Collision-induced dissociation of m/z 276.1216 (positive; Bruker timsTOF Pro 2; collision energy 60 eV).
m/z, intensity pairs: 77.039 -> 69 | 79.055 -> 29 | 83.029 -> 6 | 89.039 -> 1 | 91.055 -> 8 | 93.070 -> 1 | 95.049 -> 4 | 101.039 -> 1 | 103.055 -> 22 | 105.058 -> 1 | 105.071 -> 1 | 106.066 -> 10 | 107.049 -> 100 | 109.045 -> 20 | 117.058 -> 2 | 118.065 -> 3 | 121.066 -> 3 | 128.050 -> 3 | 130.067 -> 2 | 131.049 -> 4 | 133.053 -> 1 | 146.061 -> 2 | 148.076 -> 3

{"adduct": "[M+H]+", "candidate_formulas": "C8H14FN7O3 (+0.4 ppm), C13H16F3NO2 (+3.7 ppm), C16H15F2NO (+7.8 ppm); 21 CHNOPSFCl formulas within 10 ppm", "formula": "C13H16F3NO2", "diagnostic_ions": "91.055 = benzyl/tropylium, 77.039 = phenyl", "name": "N-(propan-2-yl)-3-[2-(trifluoromethoxy)phenyl]propanamide", "smiles": "CC(C)NC(=O)CCc1ccccc1OC(F)(F)F"}
